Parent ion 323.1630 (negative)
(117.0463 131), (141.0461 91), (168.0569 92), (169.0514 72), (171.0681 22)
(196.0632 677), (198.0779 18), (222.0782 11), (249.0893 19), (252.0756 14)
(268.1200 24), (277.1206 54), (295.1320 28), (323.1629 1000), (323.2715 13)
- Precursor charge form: [M-H]-
- Candidate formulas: C14H29FN2OS2 (-0.8 ppm), C17H20N6O (+1.3 ppm), C15H30FO2PS (+4.5 ppm), C13H26ClFN4O2 (-7.9 ppm); 34 CHNOPSFCl formulas within 10 ppm
- Based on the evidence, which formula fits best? C17H20N6O
- Peak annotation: 277.1206 C15H13N6-, 196.0632 C10H6N5-
- Name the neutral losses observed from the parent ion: C2H6O (ethanol) to 277.1206
- SMILES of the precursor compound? c1cc(-c2nnc3ccc(NCC4(OCC)CCC4)nn23)ccn1
- MS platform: Bruker timsTOF Pro 2
- Which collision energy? stepped 20/40/60 eV
- CCS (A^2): 179.7
